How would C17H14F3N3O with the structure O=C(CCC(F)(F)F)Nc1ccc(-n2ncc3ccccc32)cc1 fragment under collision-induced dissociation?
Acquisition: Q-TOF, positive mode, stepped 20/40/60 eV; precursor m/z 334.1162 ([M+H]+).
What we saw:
77.020 | 5 [C3H3F2+]; 93.057 | 5 [C6H7N+]; 97.026 | 4 [C3H4F3+]; 125.021 | 3 [C4H4F3O+]; 166.065 | 8; 181.077 | 5; 182.084 | 25; 192.069 | 5 [C13H8N2+]; 193.076 | 9 [C13H9N2+]; 208.090 | 3; 209.095 | 13; 210.103 | 27 [C13H12N3+]; 211.094 | 10; 236.082 | 4 [C14H10N3O+]; 314.110 | 3 [C17H14F2N3O+]; 334.117 | 100 [C17H15F3N3O+]
